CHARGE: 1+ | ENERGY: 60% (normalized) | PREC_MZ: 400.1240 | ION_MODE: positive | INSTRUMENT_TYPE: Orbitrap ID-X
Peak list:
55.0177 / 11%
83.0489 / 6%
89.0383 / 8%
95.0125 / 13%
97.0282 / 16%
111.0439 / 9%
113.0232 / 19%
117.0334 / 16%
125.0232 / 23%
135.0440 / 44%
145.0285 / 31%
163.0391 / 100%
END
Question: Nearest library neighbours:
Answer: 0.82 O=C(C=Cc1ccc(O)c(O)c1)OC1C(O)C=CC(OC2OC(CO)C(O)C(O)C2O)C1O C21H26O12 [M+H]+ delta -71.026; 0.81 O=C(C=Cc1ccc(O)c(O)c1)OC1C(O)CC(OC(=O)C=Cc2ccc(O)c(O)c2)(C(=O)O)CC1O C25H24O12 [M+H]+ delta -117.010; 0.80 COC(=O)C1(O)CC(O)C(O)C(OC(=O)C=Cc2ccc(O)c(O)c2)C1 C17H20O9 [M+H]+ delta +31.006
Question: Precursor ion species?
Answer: [M+NH4]+
Question: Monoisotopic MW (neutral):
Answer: 382.0900
Question: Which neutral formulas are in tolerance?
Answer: C17H18O10 (+0.5 ppm), C14H18F4N4S2 (-1.9 ppm), C15H24Cl2F4S (-2.7 ppm), C24H12F2N2O (-4.2 ppm); 87 CHNOPSFCl formulas within 5 ppm
Question: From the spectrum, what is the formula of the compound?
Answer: C17H18O10
Question: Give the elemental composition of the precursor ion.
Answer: C17H22NO10+
Question: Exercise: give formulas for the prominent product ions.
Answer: 163.0391 C9H7O3+; 145.0285 C9H5O2+; 135.0440 C8H7O2+
Question: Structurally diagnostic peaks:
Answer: 163.0391 = caffeoyl acylium
Question: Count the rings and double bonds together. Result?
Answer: 9
Question: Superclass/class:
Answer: Phenylpropanoids and polyketides > Cinnamic acids and derivatives > Hydroxycinnamic acids and derivatives
Question: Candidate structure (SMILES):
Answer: O=C(C=Cc1ccc(O)c(O)c1)OC1C(O)C=C(C(=O)O)OC1C(O)CO
